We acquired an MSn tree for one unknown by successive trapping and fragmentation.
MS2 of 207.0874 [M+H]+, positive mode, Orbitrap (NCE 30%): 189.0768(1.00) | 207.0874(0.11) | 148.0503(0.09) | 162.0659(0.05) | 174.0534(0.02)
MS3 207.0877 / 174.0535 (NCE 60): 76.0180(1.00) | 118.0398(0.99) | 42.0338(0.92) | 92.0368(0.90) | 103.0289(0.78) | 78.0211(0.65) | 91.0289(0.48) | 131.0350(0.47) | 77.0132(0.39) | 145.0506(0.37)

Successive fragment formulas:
C9H11N4O2+, minus CH5O gives C8H6N4O+
Q: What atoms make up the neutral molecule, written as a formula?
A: C9H10N4O2
Q: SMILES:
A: Cn1cc(-c2nn(C)cc2C(=O)O)cn1
